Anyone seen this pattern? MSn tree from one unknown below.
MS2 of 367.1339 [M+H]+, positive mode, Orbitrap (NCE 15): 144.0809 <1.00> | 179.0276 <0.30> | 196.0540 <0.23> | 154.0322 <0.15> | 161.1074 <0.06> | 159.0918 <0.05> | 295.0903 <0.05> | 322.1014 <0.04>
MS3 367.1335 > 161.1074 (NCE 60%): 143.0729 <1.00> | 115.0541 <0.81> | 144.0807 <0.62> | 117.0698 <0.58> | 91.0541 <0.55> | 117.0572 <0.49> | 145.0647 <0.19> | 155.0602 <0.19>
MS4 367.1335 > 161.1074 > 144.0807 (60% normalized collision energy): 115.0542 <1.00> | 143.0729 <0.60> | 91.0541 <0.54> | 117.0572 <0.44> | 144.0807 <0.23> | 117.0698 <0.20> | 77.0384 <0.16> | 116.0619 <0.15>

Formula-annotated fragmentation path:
C18H19N6OS+ -(C8H6N4OS)-> C10H13N2+ -(H3N)-> C10H10N+
Formula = C18H18N6OS
Class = Organoheterocyclic compounds > Indoles and derivatives > Indoles
Smiles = Cc1sc(-n2cnnn2)c(C(=O)NCCc2c[nH]c3ccccc23)c1C
Name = N-[2-(1H-indol-3-yl)ethyl]-4,5-dimethyl-2-(1H-tetrazol-1-yl)thiophene-3-carboxamide
